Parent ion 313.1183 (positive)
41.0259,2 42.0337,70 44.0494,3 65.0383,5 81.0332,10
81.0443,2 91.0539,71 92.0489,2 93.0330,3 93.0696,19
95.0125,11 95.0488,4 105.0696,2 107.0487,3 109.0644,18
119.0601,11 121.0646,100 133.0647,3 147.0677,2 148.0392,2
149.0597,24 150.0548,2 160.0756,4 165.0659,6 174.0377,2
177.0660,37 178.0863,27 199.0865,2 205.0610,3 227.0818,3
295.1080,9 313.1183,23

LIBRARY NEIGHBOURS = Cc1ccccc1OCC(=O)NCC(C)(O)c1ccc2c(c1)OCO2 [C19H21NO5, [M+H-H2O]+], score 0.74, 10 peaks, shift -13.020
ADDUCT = [M+H]+
NEUTRAL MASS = 312.1110
CANDIDATE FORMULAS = C17H16N2O4 (+0.1 ppm), C8H18FN6O4P (-0.3 ppm), C14H17FN2O5 (-3.6 ppm); 25 CHNOPSFCl formulas within 5 ppm
FORMULA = C17H16N2O4
FRAGMENTS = 178.0863 C10H12NO2+, 177.0660 C9H9N2O2+, 121.0646 C8H9O+, 91.0539 C7H7+, 42.0337 C2H4N+
RDBE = 11
SMILES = Cc1ccccc1OCC(=O)NCc1cc(-c2ccco2)on1
INSTRUMENT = Orbitrap ID-X
COLLISION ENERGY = merged NCE 20/30/60
